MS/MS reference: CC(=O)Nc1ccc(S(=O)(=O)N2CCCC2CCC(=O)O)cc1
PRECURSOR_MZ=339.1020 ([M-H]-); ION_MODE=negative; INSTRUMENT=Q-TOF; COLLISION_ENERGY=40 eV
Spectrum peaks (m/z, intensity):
(63.9622,29) (92.0499,39) (107.0382,40) (133.0539,314) (134.0610,352) (149.0480,24) (155.0035,121) (156.0127,184) (161.0720,52) (171.0233,390) (183.0233,52) (198.0231,200) (213.0337,175) (253.1020,999) (295.1128,183) (297.0918,45)
Collision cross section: 171.5
